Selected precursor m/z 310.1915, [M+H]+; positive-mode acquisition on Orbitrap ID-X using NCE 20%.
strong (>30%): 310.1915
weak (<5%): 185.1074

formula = C19H23N3O
precursor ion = C19H24N3O+
groups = amide; benzene ring; pyrazole
name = N-{2-[4-(1-methyl-1H-pyrazol-5-yl)phenyl]ethyl}cyclohex-3-ene-1-carboxamide
smiles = Cn1nccc1-c1ccc(CCNC(=O)C2CC=CCC2)cc1
